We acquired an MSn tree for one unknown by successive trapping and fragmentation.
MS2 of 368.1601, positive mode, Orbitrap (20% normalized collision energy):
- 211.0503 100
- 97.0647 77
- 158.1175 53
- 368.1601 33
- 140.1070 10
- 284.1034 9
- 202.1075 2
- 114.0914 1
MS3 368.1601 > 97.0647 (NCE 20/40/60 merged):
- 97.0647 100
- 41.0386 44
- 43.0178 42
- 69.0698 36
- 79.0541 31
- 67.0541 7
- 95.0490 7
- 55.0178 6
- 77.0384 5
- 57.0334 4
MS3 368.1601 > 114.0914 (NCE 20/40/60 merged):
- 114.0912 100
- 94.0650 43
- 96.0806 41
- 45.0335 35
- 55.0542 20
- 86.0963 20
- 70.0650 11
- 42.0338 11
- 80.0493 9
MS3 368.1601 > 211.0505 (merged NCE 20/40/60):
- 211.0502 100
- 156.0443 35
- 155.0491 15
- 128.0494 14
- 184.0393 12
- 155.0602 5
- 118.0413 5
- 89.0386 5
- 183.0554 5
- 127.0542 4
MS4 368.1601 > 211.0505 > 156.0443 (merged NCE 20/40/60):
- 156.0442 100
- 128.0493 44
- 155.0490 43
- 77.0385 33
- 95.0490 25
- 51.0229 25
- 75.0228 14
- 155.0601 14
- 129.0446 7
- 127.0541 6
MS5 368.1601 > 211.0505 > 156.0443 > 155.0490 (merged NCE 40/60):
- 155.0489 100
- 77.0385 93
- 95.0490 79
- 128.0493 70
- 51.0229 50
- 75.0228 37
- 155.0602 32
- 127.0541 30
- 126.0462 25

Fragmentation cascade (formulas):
C20H22N3O4+ -(C14H13N3O3)-> C6H9O+
C20H22N3O4+ -(C14H10N2O3)-> C6H12NO+
C20H22N3O4+ -(C8H15NO2)-> C12H7N2O2+ -(C2HNO)-> C10H6NO+
1. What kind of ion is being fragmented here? [M+H]+
2. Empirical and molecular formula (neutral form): C20H21N3O4
3. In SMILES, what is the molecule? n1cc(C(=O)N2CCOC3(CCCOC3)C2)c(-c2cc3ccccc3o2)[nH]1
